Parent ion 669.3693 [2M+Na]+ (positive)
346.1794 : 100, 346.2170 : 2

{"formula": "C18H26FNO3", "instrument": "Bruker timsTOF Pro 2", "collision_energy": "60 eV", "ccs": "244.9"}
